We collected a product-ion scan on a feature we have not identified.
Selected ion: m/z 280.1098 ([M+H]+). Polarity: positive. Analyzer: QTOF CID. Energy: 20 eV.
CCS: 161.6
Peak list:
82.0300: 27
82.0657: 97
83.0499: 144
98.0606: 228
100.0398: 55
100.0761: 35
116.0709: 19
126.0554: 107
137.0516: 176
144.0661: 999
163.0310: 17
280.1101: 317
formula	C13H14FN3O3
smiles	OCC1CC(O)CN1c1nc(-c2ccc(F)cc2)no1
name	(3R,5S)-1-[3-(4-fluorophenyl)-1,2,4-oxadiazol-5-yl]-5-(hydroxymethyl)pyrrolidin-3-ol
